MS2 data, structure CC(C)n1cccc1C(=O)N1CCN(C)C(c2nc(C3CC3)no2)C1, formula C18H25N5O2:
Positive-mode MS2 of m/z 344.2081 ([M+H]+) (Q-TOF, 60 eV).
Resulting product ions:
94.029 = 100 C5H4NO+
136.076 = 22 C8H10NO+
66.034 = 6 C4H4N+
97.076 = 3 C5H9N2+
CCS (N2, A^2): 177.9
